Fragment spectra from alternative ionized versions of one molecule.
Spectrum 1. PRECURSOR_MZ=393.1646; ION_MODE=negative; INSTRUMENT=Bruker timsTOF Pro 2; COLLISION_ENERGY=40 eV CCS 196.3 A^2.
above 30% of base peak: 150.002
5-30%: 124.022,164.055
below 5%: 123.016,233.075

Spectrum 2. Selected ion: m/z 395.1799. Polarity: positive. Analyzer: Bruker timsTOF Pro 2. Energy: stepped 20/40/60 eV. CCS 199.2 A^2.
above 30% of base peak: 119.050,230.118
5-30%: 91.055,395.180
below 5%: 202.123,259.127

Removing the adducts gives 394.1719 from 393.1646 as [M-H]-; 394.1726 from 395.1799 as [M+H]+.
Molecular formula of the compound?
C23H26N2O2S
Peak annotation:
from the [M+H]+ precursor, 230.118 C14H16NO2+; 202.123 C13H16NO+; 119.050 C8H7O+; 91.055 C7H7+
Assigned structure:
C=CCSc1ccccc1NC(=O)C1CCCN(C(=O)c2ccc(C)cc2)C1
